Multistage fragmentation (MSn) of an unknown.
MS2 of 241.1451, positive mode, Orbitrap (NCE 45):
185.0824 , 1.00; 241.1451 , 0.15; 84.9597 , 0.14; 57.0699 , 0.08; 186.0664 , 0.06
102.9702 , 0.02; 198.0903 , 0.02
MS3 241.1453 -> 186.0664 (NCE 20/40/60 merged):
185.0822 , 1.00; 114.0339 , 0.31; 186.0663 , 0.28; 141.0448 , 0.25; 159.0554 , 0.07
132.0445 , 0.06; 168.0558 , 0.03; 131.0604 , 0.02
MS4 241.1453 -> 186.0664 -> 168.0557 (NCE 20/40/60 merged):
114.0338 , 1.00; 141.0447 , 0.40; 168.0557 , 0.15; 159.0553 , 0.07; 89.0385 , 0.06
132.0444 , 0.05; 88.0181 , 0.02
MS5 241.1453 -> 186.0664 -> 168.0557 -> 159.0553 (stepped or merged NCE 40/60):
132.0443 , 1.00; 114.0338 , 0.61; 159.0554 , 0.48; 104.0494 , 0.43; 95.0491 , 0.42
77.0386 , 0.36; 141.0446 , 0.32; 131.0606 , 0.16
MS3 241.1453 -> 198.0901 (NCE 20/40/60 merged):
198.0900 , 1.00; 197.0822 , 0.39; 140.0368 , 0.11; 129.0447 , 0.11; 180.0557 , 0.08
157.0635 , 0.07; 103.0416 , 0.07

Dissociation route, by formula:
C14H17N4+ -(C3H7)-> C11H10N4+
Q: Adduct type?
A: [M+H]+
Q: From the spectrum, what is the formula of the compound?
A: C14H16N4
Q: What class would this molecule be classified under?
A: Imidazoquinolines
Q: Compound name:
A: Imiquimod
Q: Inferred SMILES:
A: CC(C)Cn1cnc2c(N)nc3ccccc3c21
